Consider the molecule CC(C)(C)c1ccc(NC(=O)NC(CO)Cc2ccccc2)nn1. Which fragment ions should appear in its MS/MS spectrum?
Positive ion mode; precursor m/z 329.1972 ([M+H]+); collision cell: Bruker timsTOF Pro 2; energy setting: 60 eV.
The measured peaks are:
178.0982|8
152.1185|62
137.0951|100
136.0873|36
122.0714|47
109.0635|24
96.0558|13
91.0544|16
CCS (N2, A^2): 186.1
